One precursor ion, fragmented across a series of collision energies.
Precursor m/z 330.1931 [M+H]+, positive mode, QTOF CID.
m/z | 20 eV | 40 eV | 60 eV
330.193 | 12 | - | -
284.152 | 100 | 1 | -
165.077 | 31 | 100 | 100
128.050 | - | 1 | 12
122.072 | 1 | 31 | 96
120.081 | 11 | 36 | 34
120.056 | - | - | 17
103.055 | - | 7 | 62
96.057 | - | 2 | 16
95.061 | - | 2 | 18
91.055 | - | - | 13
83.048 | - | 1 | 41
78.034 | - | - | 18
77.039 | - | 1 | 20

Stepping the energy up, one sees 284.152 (C15H18N5O+) lose its lead to 165.077 (C7H9N4O+).
{"fragments": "284.152 C15H18N5O+, 165.077 C7H9N4O+, 128.050 C9H6N+, 122.072 C6H8N3+, 120.081 C8H10N+, 120.056 C6H6N3+, 103.055 C8H7+, 96.057 C4H6N3+", "formula": "C17H23N5O2", "smiles": "CCOC(CNC(=O)NC1CCc2ncnn2C1)c1ccccc1"}
